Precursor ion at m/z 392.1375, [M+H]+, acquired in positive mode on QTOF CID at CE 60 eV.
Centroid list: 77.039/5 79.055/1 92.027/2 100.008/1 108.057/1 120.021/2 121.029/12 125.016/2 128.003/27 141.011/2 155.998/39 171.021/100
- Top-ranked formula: C19H22ClN3O4
- Best-matching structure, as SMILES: CCOc1c(Cl)cc(CNC(=O)c2ncoc2C2C3CNC2C3)cc1OC
